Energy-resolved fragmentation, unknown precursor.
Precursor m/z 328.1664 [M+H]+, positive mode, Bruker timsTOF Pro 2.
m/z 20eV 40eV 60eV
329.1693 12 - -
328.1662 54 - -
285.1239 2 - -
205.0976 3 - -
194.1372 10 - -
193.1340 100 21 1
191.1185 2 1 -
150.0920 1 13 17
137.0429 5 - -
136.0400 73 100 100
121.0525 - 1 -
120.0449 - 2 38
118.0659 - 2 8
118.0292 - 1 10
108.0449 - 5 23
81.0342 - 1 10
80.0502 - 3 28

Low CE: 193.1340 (C11H17N2O+) most intense. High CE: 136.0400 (C7H6NO2+) most intense.
What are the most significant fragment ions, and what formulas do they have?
193.1340 C11H17N2O+, 150.0920 C9H12NO+, 136.0400 C7H6NO2+, 120.0449 C7H6NO+, 118.0292 C7H4NO+, 108.0449 C6H6NO+, 81.0342 C5H5O+, 80.0502 C5H6N+
Based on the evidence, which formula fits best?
C18H21N3O3
Identify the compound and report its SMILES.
c1c(C)c(C(=O)N2CCN(c3ccccc3OC)CC2)c[nH]c1=O
Record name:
5-[4-(2-methoxyphenyl)piperazine-1-carbonyl]-4-methyl-1,2-dihydropyridin-2-one
